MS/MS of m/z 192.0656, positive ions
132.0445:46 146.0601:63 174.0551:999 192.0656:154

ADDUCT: [M+H]+
NEUTRAL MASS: 191.0582
CANDIDATE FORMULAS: C10H9NO3 (+0.4 ppm), C8H11F2NS (+1.6 ppm), C5H10ClN5O (+4.9 ppm)
FORMULA: C10H9NO3
NEUTRAL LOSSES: H2O (water) to 174.0551; CH2O2 (formic acid (or H2O + CO)) to 146.0601; C2H4O2 (acetic acid) to 132.0445
GROUPS: carboxylic acid, benzene ring
SMILES: O=C(O)CCc1nc2ccccc2o1
NAME: 3-(1,3-benzoxazol-2-yl)propanoic acid
INSTRUMENT: Orbitrap ID-X
COLLISION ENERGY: NCE 20%
